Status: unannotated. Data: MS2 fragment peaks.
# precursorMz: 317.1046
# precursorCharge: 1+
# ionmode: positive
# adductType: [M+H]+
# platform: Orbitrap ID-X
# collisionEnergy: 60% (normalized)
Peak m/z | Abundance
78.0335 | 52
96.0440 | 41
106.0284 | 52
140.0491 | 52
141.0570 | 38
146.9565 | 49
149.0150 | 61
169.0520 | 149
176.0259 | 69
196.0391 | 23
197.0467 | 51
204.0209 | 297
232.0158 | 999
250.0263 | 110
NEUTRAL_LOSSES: C5H11N (piperidine) to 232.0158. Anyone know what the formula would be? C17H17ClN2O2. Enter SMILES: O=C(c1cccnc1Oc1ccccc1Cl)N1CCCCC1.
